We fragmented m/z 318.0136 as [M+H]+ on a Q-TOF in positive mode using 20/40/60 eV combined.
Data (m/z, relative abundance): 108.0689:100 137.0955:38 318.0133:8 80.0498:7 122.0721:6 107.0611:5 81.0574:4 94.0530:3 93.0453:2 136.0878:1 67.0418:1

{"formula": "C11H12ClN3O2S2", "smiles": "CN(C)c1ncccc1NS(=O)(=O)c1ccc(Cl)s1"}
